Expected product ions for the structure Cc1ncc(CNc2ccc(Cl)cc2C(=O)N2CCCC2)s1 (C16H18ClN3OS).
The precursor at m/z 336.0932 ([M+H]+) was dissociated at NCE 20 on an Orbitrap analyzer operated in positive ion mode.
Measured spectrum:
[112.0215, 100] <C5H6NS+>,[225.0795, 55] <C11H14ClN2O+>,[154.0056, 10] <C7H5ClNO+>
